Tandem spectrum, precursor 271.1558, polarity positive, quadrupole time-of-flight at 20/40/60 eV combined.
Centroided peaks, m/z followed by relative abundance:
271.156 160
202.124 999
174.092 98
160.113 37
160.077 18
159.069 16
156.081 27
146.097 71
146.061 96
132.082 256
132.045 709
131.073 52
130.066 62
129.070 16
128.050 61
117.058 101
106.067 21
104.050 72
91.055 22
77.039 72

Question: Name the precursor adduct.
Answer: [M+H]+
Question: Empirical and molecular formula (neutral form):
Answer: C15H18N4O
Question: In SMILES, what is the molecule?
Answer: CC1Cc2ccccc2N(C(=O)CCn2cncn2)C1
